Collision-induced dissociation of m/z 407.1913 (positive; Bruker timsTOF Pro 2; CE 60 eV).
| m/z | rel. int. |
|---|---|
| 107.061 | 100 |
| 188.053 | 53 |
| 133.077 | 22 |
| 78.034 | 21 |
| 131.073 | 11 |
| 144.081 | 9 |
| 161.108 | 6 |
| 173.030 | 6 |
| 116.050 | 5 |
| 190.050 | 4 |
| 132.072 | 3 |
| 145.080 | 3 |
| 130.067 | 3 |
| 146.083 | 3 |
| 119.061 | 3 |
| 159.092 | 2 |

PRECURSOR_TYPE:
[M+H]+
Molecular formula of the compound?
C23H26N4OS
Connectivity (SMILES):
c1cccc(N2CCC(N(C)C(=O)c3cnc(-c4ccc(C)cc4C)s3)CC2)n1
Give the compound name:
2-(2,4-dimethylphenyl)-N-methyl-N-[1-(pyridin-2-yl)piperidin-4-yl]-1,3-thiazole-5-carboxamide
